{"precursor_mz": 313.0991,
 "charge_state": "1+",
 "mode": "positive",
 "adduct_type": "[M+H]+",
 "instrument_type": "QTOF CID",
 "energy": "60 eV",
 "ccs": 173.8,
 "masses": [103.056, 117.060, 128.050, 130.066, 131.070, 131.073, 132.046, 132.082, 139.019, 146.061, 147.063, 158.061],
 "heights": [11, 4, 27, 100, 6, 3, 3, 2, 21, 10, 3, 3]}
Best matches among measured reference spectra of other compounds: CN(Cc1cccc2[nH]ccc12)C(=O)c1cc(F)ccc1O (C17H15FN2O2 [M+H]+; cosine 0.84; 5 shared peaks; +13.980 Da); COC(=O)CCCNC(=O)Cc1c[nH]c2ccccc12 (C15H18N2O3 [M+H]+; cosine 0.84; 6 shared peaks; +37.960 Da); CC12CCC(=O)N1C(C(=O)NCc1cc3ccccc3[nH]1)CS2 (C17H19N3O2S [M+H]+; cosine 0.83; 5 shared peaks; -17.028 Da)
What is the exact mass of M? 312.0910
Formula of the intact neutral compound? C17H13FN2O3
Translate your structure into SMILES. O=C(NCc1cc(=O)[nH]c2ccccc12)c1c(O)cccc1F
